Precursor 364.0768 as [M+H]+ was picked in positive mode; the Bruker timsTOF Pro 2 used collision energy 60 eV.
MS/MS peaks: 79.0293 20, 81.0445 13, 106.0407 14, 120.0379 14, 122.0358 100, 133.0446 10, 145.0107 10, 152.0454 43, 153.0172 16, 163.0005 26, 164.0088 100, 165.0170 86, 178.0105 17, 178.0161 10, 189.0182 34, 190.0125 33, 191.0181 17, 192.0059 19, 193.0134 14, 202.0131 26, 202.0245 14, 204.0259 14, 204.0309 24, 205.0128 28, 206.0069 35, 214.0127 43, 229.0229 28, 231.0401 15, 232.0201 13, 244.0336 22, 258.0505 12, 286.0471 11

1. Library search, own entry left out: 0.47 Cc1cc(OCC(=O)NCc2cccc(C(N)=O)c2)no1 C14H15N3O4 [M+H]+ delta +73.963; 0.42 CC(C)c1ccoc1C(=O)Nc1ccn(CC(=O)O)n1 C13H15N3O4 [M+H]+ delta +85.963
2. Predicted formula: C16H14FN3O4S
3. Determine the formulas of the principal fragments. 206.0069 C10H5FNOS+; 165.0170 C9H6FS+; 152.0454 C6H6N3O2+
4. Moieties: carboxylic acid; amide; methoxy; benzene ring; thiophene; pyrazole; aryl fluoride
5. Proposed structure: COCc1c(C(=O)Nc2ccn(CC(=O)O)n2)sc2cccc(F)c12
